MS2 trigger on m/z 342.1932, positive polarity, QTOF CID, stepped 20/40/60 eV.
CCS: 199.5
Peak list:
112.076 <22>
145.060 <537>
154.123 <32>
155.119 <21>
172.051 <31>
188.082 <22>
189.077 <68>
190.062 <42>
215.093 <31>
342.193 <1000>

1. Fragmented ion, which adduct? [M+H]+
2. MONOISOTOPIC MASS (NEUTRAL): 341.1852
3. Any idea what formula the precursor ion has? C18H24N5O2+
4. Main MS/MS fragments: 215.093 C11H11N4O+, 189.077 C9H9N4O+, 172.051 C9H6N3O+, 154.123 C9H16NO+
5. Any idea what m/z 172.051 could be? C9H6N3O+
6. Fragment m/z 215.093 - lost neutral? C7H13NO
7. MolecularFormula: C18H23N5O2
8. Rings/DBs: 10
9. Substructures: amide; lactam; benzene ring; piperazine
10. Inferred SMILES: CCCN1CCN(C(=O)c2ccc(-n3cnnc3)cc2)C(C)(C)C1=O
